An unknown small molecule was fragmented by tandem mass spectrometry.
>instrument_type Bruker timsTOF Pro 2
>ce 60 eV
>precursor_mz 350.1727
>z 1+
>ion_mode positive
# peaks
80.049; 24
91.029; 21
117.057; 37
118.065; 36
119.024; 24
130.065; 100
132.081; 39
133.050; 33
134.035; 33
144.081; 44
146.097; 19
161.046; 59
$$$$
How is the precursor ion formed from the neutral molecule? [M+H]+
Elemental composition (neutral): C18H19N7O
Structure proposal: c1(-n2cncn2)ncccc1NC(=O)N1CCC(c2ccncc2)CC1
